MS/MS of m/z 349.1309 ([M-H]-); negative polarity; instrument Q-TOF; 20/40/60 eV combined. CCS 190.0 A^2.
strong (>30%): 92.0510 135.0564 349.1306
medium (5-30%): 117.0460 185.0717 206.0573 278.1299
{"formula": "C19H18N4O3", "rdbe": "13", "groups": "amide, benzene ring, indole", "smiles": "NC(=O)c1ccc(NC(=O)C(=O)NCCc2c[nH]c3ccccc23)cc1"}
